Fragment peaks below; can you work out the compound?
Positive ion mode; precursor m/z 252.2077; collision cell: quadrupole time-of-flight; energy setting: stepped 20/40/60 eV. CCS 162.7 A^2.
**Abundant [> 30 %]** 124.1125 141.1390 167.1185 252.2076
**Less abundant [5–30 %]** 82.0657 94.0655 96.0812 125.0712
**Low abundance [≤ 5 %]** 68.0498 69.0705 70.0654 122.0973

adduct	[M+H]+
formula	C14H25N3O
smiles	C=CCN1CCC(NC(=O)NC2CCCC2)CC1
name	3-cyclopentyl-1-[1-(prop-2-en-1-yl)piperidin-4-yl]urea
